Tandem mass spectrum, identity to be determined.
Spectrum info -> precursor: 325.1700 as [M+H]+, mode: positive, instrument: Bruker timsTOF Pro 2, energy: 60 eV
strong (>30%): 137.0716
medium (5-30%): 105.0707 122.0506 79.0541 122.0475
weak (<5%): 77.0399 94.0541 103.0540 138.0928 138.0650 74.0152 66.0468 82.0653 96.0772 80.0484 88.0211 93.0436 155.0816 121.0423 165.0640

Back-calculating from [M+H]+, 325.1700 - 1.0073 yields a neutral mass of 324.1627 Da.
Formula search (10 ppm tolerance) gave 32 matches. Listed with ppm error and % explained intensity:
C10H19F3N8O -2.1 ppm, 96%
C15H24N4O2S +2.2 ppm, 99%
C17H22F2N2O2 -6.8 ppm, 97%
C17H25ClN2O2 +7.0 ppm, 96%
C15H21FN4O3 +9.1 ppm, 99%
Fragments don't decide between C15H24N4O2S and C15H21FN4O3 here. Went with C15H24N4O2S (+2.2 ppm, RDBE 6).
Identify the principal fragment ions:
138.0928 C8H12NO+, loss of C7H13N3OS
138.0650 C6H8N3O+, loss of C9H17NOS
137.0716 C7H9N2O+, loss of C8H16N2OS
122.0475 C6H6N2O+, loss of C9H19N2OS
94.0541 C5H6N2+, loss of C10H19N2O2S
Annotated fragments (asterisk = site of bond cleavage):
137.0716 *C(=O)c1cc(C(C)C)[nH]n1
These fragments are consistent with N-tert-butyl-3-[5-(propan-2-yl)-1H-pyrazole-3-carbonyl]-1,3-thiazolidine-4-carboxamide, C15H24N4O2S (CC(C)c1cc(C(=O)N2CSCC2C(=O)NC(C)(C)C)n[nH]1).
